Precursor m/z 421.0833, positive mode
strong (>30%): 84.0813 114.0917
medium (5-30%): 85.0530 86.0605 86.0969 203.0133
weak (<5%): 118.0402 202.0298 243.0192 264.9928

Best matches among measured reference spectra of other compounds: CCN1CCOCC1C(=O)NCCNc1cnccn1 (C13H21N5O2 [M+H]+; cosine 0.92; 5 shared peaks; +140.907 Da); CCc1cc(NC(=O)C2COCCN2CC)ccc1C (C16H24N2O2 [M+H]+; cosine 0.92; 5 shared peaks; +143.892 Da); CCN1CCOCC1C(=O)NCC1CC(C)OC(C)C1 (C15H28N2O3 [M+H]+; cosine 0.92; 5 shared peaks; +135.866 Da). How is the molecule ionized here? [M+H]+. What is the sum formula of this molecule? C19H18Cl2N4O3. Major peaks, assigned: 114.0917 C6H12NO+; 86.0969 C5H12N+; 86.0605 C4H8NO+; 84.0813 C5H10N+. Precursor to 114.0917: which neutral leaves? C13H7Cl2N3O2. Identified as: 2-{3-[6-(2,3-dichlorophenoxy)pyridin-3-yl]-1,2,4-oxadiazol-5-yl}-4-ethylmorpholine. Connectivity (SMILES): CCN1CCOC(c2nc(-c3ccc(Oc4cccc(Cl)c4Cl)nc3)no2)C1. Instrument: Bruker timsTOF Pro 2. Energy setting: 60 eV. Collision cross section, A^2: 214.0.
